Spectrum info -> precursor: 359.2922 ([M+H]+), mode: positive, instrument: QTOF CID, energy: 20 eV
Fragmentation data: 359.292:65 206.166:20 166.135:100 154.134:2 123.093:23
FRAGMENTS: 206.166 C12H20N3+, 166.135 C9H16N3+, 123.093 C7H11N2+
FORMULA: C20H34N6
RDBE: 7
SMILES: CCN1CCCC(CN(C)Cc2nccn2C(C)C)C1c1cnn(C)c1
